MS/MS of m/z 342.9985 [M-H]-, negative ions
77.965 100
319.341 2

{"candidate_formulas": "C12H10F5O2PS (-0.4 ppm), C13H13ClN2O3S2 (+0.5 ppm), C11H6F2N4O5S (+9.0 ppm), C14H3F3N6S (-10.0 ppm); 140 CHNOPSFCl formulas within 10 ppm", "formula": "C13H13ClN2O3S2", "fragments": "77.965 NO2S-", "name": "3-chloro-2-methyl-N-[(5-sulfamoylthiophen-2-yl)methyl]benzamide", "smiles": "O=S(N)(=O)c1ccc(CNC(=O)c2cccc(Cl)c2C)s1", "instrument": "Bruker timsTOF Pro 2", "collision_energy": "60 eV", "ccs": "183.5"}
